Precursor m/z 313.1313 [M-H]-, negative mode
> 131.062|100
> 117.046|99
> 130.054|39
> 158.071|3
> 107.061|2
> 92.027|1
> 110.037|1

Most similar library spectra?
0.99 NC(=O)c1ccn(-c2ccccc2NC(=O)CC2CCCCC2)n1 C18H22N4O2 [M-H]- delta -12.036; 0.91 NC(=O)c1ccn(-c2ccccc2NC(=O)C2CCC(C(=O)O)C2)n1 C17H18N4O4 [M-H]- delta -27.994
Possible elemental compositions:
C13H27FO3S2 (0.0 ppm), C13H19FN4O4 (-1.5 ppm), C16H18N4O3 (+2.2 ppm), C16H18F4N2 (-6.5 ppm); 41 CHNOPSFCl formulas within 10 ppm
What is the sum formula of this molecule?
C16H18N4O3
Best-matching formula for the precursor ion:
C16H17N4O3-
Which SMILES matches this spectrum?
NC(=O)c1ccn(-c2ccccc2NC(=O)C2CCOCC2)n1
Which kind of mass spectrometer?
Bruker timsTOF Pro 2
Energy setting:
60 eV
Collision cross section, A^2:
177.7
